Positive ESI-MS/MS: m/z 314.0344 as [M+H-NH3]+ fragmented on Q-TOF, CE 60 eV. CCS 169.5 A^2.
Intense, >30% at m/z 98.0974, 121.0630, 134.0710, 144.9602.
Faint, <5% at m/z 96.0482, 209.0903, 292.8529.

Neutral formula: C14H16Cl2N2O3. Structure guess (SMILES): COCC1(C(N)=O)CCCN1C(=O)c1cc(Cl)ccc1Cl. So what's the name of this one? 1-(2,5-dichlorobenzoyl)-2-(methoxymethyl)pyrrolidine-2-carboxamide.
